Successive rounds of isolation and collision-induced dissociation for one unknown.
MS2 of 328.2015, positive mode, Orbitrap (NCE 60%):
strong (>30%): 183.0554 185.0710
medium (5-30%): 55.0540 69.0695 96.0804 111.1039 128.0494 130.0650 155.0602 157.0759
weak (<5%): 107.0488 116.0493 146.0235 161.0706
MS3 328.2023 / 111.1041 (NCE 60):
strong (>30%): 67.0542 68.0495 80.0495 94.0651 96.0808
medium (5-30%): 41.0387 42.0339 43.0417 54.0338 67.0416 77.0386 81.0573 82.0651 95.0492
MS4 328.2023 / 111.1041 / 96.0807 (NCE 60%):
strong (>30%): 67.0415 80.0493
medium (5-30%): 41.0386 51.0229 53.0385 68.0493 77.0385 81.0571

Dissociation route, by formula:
C19H26N3O2+, minus C12H13N2O2 gives C7H13N+, minus CH3 gives C6H10N+
- So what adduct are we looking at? [M+H]+
- What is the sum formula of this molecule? C19H25N3O2
- Annotation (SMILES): COCc1c(C(=O)N2CC(C)CC(C)C2)cnn1-c1ccccc1
